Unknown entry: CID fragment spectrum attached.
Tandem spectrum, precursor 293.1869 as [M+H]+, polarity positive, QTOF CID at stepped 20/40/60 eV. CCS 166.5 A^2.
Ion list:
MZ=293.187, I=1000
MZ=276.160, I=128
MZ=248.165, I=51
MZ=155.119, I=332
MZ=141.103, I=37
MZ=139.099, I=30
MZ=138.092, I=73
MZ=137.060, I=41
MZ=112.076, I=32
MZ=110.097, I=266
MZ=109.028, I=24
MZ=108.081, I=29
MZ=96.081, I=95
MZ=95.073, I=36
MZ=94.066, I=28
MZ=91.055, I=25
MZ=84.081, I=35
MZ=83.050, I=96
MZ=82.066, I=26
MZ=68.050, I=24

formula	C16H24N2O3
smiles	CCOc1ccccc1OCCN1CC(C)C(C(N)=O)C1
